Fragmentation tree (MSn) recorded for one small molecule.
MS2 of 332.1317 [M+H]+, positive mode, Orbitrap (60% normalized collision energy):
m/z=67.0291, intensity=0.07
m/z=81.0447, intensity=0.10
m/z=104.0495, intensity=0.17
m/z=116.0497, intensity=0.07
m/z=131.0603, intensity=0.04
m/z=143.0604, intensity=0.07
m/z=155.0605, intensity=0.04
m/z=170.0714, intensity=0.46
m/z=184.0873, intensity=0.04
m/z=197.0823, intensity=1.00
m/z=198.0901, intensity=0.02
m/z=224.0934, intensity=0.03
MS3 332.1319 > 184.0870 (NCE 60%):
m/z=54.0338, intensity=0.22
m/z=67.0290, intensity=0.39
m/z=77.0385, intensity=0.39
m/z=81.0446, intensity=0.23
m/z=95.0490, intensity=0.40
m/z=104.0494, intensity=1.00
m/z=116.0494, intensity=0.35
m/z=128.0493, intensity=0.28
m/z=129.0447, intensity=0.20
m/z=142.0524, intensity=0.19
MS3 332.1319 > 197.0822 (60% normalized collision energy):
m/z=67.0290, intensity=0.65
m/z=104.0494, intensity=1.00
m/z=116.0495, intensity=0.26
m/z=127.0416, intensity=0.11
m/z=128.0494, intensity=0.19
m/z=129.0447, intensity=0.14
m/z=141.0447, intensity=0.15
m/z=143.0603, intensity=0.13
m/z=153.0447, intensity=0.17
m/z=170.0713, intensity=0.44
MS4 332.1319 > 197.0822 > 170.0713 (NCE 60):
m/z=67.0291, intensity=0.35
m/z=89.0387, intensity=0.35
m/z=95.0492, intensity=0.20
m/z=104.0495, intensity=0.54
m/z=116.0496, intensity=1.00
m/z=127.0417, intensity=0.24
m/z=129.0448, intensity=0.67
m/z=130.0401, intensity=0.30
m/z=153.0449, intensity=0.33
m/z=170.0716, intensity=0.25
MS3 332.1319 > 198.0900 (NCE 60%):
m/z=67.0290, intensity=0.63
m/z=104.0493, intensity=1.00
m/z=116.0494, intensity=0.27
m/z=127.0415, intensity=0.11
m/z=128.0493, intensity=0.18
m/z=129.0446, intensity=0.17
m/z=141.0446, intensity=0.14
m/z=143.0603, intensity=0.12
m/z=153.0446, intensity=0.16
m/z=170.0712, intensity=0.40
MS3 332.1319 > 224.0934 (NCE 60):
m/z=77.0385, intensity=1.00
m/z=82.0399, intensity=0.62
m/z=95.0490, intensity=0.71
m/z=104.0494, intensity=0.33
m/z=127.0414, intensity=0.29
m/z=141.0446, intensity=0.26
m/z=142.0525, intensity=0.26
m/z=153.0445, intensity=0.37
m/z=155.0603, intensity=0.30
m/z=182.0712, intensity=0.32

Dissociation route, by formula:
C16H16F2N5O+ -(C5H7F2NO)-> C11H9N4+ -(CHN)-> C10H8N3+
C16H16F2N5O+ -(C5H6F2NO)-> C11H10N4+
C16H16F2N5O+ -(C4H6F2O)-> C12H10N5+
- Composition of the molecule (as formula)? C16H15F2N5O
- Connectivity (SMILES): Cn1nc(-c2ccccc2)c2c(NC(=O)C3CC3C(F)F)[nH]nc21
